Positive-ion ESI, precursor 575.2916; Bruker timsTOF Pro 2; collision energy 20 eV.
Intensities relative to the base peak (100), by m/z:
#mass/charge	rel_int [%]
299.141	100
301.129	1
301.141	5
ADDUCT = [2M+Na]+
FORMULA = C12H24N2O3S
